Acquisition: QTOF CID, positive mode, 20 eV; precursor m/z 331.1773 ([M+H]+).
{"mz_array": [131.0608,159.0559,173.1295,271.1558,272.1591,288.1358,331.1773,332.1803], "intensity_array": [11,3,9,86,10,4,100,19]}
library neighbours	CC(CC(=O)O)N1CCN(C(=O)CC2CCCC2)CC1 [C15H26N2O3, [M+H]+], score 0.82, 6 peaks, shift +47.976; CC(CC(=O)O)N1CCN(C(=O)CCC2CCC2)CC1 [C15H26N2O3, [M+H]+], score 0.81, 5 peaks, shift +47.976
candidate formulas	C10H28ClN6O2P (+0.1 ppm), C11H28Cl2N6O (-0.4 ppm), C17H22N4O3 (+2.5 ppm), C17H22F4N2 (-5.7 ppm), C10H19FN10O2 (+7.2 ppm); 39 CHNOPSFCl formulas within 10 ppm
formula	C17H22N4O3
fragments	288.1358 C15H18N3O3+, 271.1558 C15H19N4O+, 173.1295 C8H17N2O2+, 131.0608 C8H7N2+
groups	carboxylic acid, amide, tertiary amine, pyridine, piperazine, pyrazole
smiles	CC(CC(=O)O)N1CCN(C(=O)Cc2cnn3ccccc23)CC1
